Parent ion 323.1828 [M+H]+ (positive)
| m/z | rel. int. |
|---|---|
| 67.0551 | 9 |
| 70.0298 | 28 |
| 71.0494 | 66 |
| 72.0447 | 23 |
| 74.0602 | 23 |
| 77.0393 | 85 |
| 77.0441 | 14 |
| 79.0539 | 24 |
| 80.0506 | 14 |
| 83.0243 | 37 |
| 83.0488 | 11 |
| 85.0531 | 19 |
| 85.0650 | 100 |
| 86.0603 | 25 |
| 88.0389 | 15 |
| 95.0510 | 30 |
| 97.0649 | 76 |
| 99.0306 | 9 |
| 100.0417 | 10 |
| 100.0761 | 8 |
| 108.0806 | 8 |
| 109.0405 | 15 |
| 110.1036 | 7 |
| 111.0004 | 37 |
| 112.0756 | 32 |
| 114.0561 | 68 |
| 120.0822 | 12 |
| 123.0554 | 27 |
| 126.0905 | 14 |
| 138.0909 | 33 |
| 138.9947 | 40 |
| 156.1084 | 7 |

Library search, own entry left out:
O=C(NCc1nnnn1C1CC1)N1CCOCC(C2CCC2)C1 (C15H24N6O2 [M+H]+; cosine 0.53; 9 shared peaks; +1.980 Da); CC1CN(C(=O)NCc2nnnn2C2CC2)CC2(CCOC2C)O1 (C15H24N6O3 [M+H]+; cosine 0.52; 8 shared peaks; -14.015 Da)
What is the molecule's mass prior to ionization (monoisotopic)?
322.1753
Candidate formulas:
C16H25F3O3 (-0.2 ppm), C14H22N6O3 (+0.6 ppm), C14H30N2O2S2 (+2.0 ppm), C15H31O3PS (+7.4 ppm), C14H22F4N4 (-7.9 ppm); 25 CHNOPSFCl formulas within 10 ppm
Predicted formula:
C14H22N6O3
Identify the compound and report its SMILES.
O=C(NCc1nnnn1C1CC1)N1CCOC(C2CCCO2)C1
Name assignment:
N-[(1-cyclopropyl-1H-1,2,3,4-tetrazol-5-yl)methyl]-2-(oxolan-2-yl)morpholine-4-carboxamide
Instrument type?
Bruker timsTOF Pro 2
CE:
60 eV
Collision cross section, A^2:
169.8
